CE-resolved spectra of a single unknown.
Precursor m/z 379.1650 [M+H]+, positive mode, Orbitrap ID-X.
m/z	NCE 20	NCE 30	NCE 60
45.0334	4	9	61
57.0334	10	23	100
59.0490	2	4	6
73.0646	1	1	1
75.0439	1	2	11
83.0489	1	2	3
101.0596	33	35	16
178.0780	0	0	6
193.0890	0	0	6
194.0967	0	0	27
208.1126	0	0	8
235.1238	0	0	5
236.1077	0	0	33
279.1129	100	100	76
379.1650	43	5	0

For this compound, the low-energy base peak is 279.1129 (C17H15N2O2+) and the high-energy base peak is 57.0334 (C3H5O+).
Label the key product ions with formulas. 279.1129 C17H15N2O2+; 101.0596 C5H9O2+; 75.0439 C3H7O2+; 57.0334 C3H5O+; 45.0334 C2H5O+. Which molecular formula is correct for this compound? C22H22N2O4. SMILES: O=c1nc(OCC2COCCO2)cc2n1CCc1cc(C#CC3CC3)ccc1-2.
